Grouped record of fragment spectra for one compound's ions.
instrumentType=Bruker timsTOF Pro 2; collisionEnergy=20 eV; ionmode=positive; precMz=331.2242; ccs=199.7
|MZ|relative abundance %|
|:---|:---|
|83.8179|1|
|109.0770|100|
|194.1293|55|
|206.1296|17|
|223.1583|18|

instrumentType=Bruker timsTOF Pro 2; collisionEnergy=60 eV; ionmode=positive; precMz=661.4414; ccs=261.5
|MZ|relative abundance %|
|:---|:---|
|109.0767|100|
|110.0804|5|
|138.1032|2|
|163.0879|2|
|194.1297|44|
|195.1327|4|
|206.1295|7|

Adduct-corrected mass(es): 330.2169 from 331.2242 as [M+H]+; 330.2171 from 661.4414 as [2M+H]+.
1. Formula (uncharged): C17H26N6O
2. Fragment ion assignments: from the [2M+H]+ precursor, 206.1295 C11H16N3O+, 194.1297 C10H16N3O+, 109.0767 C6H9N2+
3. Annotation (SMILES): Cc1n[nH]c(C)c1CNCC1CCC(=O)N(C)C1c1cnn(C)c1
